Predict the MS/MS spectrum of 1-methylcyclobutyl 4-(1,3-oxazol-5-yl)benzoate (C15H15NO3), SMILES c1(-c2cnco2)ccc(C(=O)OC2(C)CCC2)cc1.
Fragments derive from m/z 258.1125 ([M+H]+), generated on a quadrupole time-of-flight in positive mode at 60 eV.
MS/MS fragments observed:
65.039 90, 77.039 385, 79.055 94, 89.039 359, 90.046 194, 91.054 1000,
107.049 745, 116.050 302, 117.058 550, 121.029 49, 135.044 206, 144.044 81
Collision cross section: 173.2
